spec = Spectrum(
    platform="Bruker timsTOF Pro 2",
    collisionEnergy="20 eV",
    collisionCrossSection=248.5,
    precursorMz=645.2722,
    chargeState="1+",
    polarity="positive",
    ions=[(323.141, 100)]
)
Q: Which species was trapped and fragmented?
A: [2M+H]+
Q: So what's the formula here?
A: C16H19FN2O4
Q: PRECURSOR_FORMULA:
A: C32H39F2N4O8+
